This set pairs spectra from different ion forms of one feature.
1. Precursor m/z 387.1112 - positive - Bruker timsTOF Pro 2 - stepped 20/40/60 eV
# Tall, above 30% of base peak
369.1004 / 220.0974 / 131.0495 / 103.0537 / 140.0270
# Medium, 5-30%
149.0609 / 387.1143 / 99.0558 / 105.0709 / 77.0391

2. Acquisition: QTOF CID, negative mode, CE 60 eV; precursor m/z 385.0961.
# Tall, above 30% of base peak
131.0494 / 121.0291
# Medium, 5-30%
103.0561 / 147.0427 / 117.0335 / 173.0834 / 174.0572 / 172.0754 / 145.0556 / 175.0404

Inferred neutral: 386.1039 from 387.1112 as [M+H]+, 386.1034 from 385.0961 as [M-H]-
From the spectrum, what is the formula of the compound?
C20H19ClN2O4
Which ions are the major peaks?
from the [M-H]- precursor, 174.0572 C10H8NO2-; 131.0494 C9H7O-; 121.0291 C7H5O2-; 117.0335 C8H5O-; 103.0561 C8H7-
Inferred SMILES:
O=C(O)c1ccc(CCC(=O)N2CCNC(=O)C2c2ccccc2Cl)cc1
Identify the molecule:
4-{3-[2-(2-chlorophenyl)-3-oxopiperazin-1-yl]-3-oxopropyl}benzoic acid
